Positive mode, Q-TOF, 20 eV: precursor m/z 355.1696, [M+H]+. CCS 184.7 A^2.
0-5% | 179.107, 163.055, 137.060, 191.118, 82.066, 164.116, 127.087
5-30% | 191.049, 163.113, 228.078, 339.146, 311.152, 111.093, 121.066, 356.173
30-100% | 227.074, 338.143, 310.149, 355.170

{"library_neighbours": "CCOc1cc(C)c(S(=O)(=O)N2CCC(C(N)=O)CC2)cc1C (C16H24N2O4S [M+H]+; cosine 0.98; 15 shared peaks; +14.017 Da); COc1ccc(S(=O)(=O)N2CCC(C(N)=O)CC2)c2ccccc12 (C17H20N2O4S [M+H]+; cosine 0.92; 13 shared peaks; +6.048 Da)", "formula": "C17H26N2O4S", "fragments": "338.143 C17H24NO4S+, 310.149 C16H24NO3S+, 227.074 C11H15O3S+", "groups": "amide; sulfonamide; benzene ring; piperidine", "smiles": "CCCOc1cc(C)c(S(=O)(=O)N2CCC(C(N)=O)CC2)cc1C"}
